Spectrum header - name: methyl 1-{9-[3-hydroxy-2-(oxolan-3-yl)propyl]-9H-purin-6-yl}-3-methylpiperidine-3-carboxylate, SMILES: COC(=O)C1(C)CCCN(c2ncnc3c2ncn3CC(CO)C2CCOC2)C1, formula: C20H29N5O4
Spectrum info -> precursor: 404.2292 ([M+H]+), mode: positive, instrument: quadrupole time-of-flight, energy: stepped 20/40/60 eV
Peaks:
MAJOR (>30%): m/z 404.2309 [C20H30N5O4+],344.2094 [C18H26N5O2+]
MODERATE (5-30%): m/z 216.1253 [C11H14N5+],188.0941 [C9H10N5+],148.0630 [C6H6N5+]
MINOR (<5%): m/z 276.1465 [C13H18N5O2+],372.2041 [C19H26N5O3+],316.1780 [C16H22N5O2+]
